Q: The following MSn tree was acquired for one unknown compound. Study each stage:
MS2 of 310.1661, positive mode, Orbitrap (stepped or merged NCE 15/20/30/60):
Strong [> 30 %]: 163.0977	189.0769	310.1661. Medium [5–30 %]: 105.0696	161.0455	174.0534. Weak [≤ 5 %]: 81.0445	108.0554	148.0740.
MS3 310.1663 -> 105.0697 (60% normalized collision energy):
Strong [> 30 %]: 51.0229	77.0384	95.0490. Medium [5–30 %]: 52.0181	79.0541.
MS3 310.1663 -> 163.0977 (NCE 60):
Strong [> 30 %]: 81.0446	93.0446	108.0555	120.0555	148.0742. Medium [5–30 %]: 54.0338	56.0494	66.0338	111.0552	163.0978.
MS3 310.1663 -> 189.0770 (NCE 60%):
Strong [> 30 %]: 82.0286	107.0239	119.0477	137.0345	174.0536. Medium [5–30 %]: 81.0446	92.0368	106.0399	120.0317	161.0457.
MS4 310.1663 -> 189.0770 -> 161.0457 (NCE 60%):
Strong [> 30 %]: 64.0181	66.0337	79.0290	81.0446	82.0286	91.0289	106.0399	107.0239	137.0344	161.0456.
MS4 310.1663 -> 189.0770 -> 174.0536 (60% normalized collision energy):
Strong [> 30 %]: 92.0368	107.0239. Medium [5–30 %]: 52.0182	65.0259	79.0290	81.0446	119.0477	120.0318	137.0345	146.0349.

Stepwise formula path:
C17H20N5O+ -(C9H11N5O)-> C8H9+
C17H20N5O+ -(C9H9NO)-> C8H11N4+
C17H20N5O+ -(C8H11N)-> C9H9N4O+ -(C2H4)-> C7H5N4O+
C17H20N5O+ -(C8H11N)-> C9H9N4O+ -(CH3)-> C8H6N4O+
- Which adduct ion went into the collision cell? [M+H]+
- Elemental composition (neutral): C17H19N5O
- Annotated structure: CCc1nc2c(NC(=O)NCCc3ccccc3)cccn2n1
- What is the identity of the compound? 3-{2-ETHYL-[1,2,4]TRIAZOLO[1,5-A]PYRIDIN-8-YL}-1-(2-PHENYLETHYL)UREA
